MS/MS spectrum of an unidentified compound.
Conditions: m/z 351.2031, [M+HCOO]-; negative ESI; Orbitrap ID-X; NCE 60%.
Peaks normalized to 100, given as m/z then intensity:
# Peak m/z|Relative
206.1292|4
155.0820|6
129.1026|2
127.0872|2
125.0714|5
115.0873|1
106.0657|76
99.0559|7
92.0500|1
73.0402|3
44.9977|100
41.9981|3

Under [M+HCOO]-, neutral M equals 351.2031 - 44.9982 = 306.2049 Da.
Formula: C16H26N4O2, -2.2 ppm, RDBE 6 (one of 6 candidates at 5 ppm).
Candidate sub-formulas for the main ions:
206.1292 C11H16N3O-, loss of C6H11NO3
155.0820 C7H11N2O2-, loss of C10H16N2O2
125.0714 C6H9N2O-, loss of C11H18N2O3
106.0657 C7H8N-, loss of C10H19N3O4
99.0559 C4H7N2O-, loss of C13H20N2O3
This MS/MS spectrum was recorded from C(CNC(=O)CNC(=O)C(N)C(C)C)N(C)c1ccccc1, which has the formula C16H26N4O2.
